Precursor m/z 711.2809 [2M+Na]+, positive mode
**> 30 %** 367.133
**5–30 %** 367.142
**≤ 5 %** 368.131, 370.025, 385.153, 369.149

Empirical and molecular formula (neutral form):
C15H19F3N4O2
What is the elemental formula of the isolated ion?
C30H38F6N8NaO4+
Instrument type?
Bruker timsTOF Pro 2
Collision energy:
20 eV
Collision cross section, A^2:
260.7
